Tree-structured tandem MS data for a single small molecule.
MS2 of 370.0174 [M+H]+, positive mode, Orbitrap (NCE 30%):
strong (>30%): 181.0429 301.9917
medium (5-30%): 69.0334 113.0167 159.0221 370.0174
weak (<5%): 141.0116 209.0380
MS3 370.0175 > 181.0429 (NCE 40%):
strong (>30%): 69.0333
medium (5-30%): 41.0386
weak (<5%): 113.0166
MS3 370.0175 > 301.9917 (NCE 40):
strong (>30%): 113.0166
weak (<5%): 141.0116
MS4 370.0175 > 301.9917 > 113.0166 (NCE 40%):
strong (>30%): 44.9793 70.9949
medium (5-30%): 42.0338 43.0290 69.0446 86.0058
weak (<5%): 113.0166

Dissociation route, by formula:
C15H14Cl2N3O2S+ -(C7H5Cl2NO)-> C8H9N2OS+
C15H14Cl2N3O2S+ -(C4H4O)-> C11H10Cl2N3OS+ -(C7H5Cl2NO)-> C4H5N2S+
1. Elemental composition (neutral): C15H13Cl2N3O2S
2. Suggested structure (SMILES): O=C(Cc1csc(NC(=O)C2CC2)n1)Nc1ccc(Cl)c(Cl)c1
3. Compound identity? N-(4-{[(3,4-dichlorophenyl)carbamoyl]methyl}-1,3-thiazol-2-yl)cyclopropanecarboxamide
